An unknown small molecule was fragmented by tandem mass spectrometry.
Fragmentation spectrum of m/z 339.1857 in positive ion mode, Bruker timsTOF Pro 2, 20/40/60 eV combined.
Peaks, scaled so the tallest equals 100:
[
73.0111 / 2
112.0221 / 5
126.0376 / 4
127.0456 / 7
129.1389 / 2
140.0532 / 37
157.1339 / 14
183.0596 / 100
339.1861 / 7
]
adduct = [M+H]+
neutral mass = 338.1776
formula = C16H26N4O2S
rdbe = 6
smiles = CCCN1CCCN(C(=O)NCC(C)c2ncc(C)s2)CC1=O
name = N-[2-(5-methyl-1,3-thiazol-2-yl)propyl]-3-oxo-4-propyl-1,4-diazepane-1-carboxamide
